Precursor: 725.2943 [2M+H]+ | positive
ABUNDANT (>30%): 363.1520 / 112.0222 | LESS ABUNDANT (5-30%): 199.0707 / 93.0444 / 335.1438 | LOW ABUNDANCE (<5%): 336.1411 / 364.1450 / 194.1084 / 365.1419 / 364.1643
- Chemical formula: C15H19FN8S
- Assigned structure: Cc1ncsc1CN1CC(F)CC1CN(C)c1ccc2nnnn2n1
- Instrument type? Bruker timsTOF Pro 2
- Energy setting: 40 eV
- CCS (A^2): 251.1
